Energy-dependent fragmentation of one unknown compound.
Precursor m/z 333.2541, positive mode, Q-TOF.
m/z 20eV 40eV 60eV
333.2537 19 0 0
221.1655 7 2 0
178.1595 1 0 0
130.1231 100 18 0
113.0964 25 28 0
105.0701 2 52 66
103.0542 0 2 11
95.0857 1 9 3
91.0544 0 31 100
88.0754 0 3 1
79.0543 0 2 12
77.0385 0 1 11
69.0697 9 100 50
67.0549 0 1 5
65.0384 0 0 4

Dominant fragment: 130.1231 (C7H16NO+) at low energy, 91.0544 (C7H7+) at high energy.
1. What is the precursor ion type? [M+H]+
2. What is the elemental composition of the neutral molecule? C20H32N2O2
3. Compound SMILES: CC1CC(NC(=O)NC(Cc2ccccc2)C(C)(C)C)CC(C)O1
